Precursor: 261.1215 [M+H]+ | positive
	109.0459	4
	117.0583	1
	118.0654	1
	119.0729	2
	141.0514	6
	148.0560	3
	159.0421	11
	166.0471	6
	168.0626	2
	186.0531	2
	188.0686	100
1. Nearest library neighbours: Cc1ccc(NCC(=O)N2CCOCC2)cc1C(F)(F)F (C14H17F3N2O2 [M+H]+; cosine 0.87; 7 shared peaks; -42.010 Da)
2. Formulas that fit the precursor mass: C12H15F3N2O (+2.2 ppm), C8H17N6O2P (-3.2 ppm), C10H20N4S2 (+4.9 ppm), C7H18F2N4O2S (+9.1 ppm), C7H16N8OS (-9.8 ppm); 18 CHNOPSFCl formulas within 10 ppm
3. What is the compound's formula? C12H15F3N2O
4. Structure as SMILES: CCNC(=O)CNc1cccc(C(F)(F)F)c1C
5. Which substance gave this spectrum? N-ethyl-2-{[2-methyl-3-(trifluoromethyl)phenyl]amino}acetamide
6. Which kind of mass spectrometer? Bruker timsTOF Pro 2
7. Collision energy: 40 eV
8. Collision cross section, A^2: 157.3
